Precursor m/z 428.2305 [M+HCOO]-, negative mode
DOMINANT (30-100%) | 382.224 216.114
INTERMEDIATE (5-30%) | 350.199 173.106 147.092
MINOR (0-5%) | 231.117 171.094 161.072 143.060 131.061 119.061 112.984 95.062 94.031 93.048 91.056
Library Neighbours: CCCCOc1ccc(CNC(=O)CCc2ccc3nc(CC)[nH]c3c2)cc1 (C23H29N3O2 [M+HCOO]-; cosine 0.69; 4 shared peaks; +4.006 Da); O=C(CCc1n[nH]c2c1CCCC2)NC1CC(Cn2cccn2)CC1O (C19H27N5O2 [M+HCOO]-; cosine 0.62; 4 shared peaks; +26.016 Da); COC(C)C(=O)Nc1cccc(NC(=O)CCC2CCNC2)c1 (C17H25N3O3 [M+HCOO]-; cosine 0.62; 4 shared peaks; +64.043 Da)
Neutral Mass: 383.2321
Formula: C21H29N5O2
Fragments: 382.224 C21H28N5O2-, 350.199 C20H24N5O-, 216.114 C12H14N3O-
Smiles: COCCn1nccc1C12CCC(C1)C2C(=O)NCc1cnn2c1CCCC2
Instrument: Bruker timsTOF Pro 2
Collision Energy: stepped 20/40/60 eV
Ccs: 202.3
